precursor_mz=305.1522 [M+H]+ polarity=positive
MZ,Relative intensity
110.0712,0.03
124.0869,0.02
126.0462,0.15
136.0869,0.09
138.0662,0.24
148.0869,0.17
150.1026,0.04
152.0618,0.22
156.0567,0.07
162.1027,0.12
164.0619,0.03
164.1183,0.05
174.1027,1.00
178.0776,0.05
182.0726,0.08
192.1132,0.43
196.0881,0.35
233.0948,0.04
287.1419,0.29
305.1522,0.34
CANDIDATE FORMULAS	C14H17FN6O (+0.4 ppm), C16H21ClN4 (-1.8 ppm), C14H25O5P (+3.2 ppm), C11H18F2N6O2 (-3.3 ppm), C17H16N6 (+4.2 ppm); 16 CHNOPSFCl formulas within 5 ppm
FORMULA	C14H17FN6O
PRECURSOR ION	C14H18FN6O+
NEUTRAL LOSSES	H2O (water) to 287.1419
SMILES	Fc1cnc(NCC2CCC(c3nc(C4CC4)n[nH]3)O2)nc1
INSTRUMENT	Orbitrap ID-X
COLLISION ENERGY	NCE 30
